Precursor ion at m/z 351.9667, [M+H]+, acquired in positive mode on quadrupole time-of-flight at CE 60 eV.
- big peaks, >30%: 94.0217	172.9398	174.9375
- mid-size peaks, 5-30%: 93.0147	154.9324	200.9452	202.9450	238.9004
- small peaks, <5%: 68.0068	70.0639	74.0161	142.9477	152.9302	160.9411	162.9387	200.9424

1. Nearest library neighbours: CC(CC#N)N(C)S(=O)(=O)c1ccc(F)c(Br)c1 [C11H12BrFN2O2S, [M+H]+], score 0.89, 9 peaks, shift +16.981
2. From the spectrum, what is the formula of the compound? C11H11BrFNO4S
3. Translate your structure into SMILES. O=C(O)C1CCCN1S(=O)(=O)c1cccc(Br)c1F
